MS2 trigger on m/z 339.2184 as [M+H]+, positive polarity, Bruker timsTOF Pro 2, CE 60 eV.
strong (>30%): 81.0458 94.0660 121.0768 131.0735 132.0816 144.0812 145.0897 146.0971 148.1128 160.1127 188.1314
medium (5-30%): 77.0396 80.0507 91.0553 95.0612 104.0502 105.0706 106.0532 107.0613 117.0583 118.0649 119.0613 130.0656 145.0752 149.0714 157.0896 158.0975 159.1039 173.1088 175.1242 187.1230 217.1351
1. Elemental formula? C20H26N4O
2. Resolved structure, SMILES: Cc1cccc(N2CCN(C(=O)C3CCc4cncn4C3)CC2)c1C
